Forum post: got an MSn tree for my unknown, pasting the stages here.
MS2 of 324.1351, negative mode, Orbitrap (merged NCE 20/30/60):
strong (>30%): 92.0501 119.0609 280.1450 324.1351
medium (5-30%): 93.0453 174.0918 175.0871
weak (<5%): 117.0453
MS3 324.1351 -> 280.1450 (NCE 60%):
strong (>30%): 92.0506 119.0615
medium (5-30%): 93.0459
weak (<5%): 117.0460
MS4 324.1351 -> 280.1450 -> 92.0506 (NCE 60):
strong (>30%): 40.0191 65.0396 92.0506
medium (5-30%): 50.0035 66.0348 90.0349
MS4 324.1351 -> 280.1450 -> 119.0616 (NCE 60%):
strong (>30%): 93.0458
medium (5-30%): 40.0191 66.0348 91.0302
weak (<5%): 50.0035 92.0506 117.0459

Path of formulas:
C18H18N3O3- -(CO2)-> C17H18N3O- -(C11H12N2O)-> C6H6N-
C18H18N3O3- -(CO2)-> C17H18N3O- -(C10H11NO)-> C7H7N2-
ADDUCT	[M-H]-
FORMULA	C18H19N3O3
SMILES	O=C(O)c1cccc(N2CCCC(C(=O)Nc3ccccc3)C2)n1
